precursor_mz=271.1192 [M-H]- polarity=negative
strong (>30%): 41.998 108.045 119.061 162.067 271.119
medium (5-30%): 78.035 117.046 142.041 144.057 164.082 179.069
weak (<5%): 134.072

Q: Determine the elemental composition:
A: C14H16N4O2
Q: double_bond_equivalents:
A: 9
Q: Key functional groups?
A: amide; pyridine; pyrazole
Q: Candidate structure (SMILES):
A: O(Cc1cccnc1)NC(=O)C1CCCc2cn[nH]c21
Q: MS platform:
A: Orbitrap ID-X, MSn scans merged into one pseudo-MS2
Q: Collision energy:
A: NCE 20/30/40/60 merged
